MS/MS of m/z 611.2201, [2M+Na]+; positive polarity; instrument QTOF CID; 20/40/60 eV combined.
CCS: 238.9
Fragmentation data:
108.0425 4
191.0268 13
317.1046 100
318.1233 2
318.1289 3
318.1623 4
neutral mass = 294.1150
formula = C13H18N4O2S
fragments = 317.1046 C13H18N4NaO2S+, 108.0425 C4H7NNaO+
rdbe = 7
smiles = CCc1onc(C)c1NC(=O)NC(C)(C)c1nccs1
